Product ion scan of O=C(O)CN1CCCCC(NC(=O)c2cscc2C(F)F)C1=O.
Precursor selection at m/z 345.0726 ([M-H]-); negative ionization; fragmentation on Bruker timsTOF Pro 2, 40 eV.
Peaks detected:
tall, over 30%	92.9807	112.9861	132.9926	261.0712
medium, 5 to 30%	199.0879	231.0604	233.0761
short, up to 5%	74.0251	111.0920	150.0006	163.0081	164.0168	176.0164	202.0330	204.0480
CCS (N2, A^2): 175.9
